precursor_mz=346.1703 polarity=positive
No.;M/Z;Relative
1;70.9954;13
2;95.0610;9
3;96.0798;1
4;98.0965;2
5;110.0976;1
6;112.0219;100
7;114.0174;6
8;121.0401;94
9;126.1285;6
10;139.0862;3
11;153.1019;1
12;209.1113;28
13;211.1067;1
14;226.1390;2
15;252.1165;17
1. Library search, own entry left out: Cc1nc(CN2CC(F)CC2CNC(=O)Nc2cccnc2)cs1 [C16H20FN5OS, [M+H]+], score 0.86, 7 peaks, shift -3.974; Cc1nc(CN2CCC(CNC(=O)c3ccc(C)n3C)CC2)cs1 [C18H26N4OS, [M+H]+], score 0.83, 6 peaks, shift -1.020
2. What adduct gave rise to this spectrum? [M+H]+
3. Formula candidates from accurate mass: C14H24FN5O2S (-1.3 ppm), C17H23N5OS (+2.0 ppm), C15H30Cl2FNO2 (-2.1 ppm), C13H28FNO6S (+2.6 ppm), C9H27N7O3S2 (+3.9 ppm); 45 CHNOPSFCl formulas within 10 ppm
4. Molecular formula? C17H23N5OS
5. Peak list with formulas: 252.1165 C12H18N3OS+; 209.1113 C11H17N2S+; 121.0401 C6H5N2O+; 112.0219 C5H6NS+; 95.0610 C5H7N2+
6. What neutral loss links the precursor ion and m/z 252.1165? C5H6N2
7. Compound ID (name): 3-({1-[(2-methyl-1,3-thiazol-4-yl)methyl]piperidin-4-yl}methyl)-1-(pyridin-3-yl)urea
8. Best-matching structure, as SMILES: Cc1nc(CN2CCC(CNC(=O)Nc3cccnc3)CC2)cs1
9. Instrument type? Bruker timsTOF Pro 2
10. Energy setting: 40 eV
11. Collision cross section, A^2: 190.9
